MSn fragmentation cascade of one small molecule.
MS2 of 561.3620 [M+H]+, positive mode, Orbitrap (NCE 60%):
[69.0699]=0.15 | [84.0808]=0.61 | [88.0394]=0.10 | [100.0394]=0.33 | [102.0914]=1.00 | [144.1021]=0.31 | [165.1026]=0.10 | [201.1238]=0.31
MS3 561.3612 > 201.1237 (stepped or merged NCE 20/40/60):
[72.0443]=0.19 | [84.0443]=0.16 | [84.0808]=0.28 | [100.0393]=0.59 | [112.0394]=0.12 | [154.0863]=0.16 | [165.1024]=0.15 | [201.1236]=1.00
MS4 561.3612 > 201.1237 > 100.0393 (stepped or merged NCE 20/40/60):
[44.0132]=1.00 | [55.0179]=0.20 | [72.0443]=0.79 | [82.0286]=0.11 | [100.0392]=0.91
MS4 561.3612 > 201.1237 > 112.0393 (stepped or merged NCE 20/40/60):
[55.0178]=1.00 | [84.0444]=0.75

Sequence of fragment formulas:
C25H49N6O8+ -(C16H32N4O5)-> C9H17N2O3+ -(C5H11NO)-> C4H6NO2+
C25H49N6O8+ -(C16H32N4O5)-> C9H17N2O3+ -(C4H11NO)-> C5H6NO2+
{"formula": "C25H48N6O8", "smiles": "CC(=O)N(O)CCCCCNC(=O)CCC(=O)N(O)CCCCCNC(=O)CCC(=O)N(O)CCCCCN", "name": "deferoxamine", "main_genus": "Streptomyces"}
